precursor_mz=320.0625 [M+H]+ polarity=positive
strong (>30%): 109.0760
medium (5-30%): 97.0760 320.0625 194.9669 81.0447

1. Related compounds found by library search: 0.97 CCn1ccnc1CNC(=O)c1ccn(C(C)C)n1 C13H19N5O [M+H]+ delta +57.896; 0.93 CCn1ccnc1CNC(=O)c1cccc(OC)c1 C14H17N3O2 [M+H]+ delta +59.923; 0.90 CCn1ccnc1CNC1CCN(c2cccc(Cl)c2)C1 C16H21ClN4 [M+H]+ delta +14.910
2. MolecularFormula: C15H14ClN3OS
3. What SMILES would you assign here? n1(CC)cc(CNC(=O)c2sc3ccccc3c2Cl)cn1
4. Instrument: Orbitrap ID-X
5. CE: NCE 30%
